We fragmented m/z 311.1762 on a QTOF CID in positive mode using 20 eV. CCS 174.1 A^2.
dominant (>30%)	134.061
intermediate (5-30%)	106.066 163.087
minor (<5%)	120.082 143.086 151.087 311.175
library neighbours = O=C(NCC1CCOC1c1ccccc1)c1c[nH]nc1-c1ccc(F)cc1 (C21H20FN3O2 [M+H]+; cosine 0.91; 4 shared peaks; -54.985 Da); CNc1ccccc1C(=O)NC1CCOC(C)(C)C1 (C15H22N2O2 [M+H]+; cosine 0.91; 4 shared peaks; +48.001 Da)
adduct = [M+H]+
neutral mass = 310.1681
formula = C19H22N2O2
rdbe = 10
name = 1-cyclopropyl-N-{[(2S,3R)-2-phenyloxolan-3-yl]methyl}-1H-pyrrole-2-carboxamide
smiles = O=C(NCC1CCOC1c1ccccc1)c1cccn1C1CC1
